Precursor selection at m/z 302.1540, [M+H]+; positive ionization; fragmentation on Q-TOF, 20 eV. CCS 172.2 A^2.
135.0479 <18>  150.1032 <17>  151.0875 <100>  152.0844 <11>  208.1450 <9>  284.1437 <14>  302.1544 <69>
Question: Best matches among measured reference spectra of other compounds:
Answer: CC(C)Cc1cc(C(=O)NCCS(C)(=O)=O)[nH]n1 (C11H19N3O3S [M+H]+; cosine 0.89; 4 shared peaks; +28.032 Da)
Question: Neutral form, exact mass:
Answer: 301.1460
Question: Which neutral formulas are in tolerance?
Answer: C13H23N3O3S (+2.4 ppm), C9H23N3O8 (-5.9 ppm), C13H26ClF2NS (+8.2 ppm); 27 CHNOPSFCl formulas within 10 ppm
Question: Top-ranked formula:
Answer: C13H23N3O3S
Question: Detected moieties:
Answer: amide; sulfone; pyrazole
Question: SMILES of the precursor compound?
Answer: CCS(=O)(=O)CC(C)NC(=O)c1cc(CC(C)C)n[nH]1
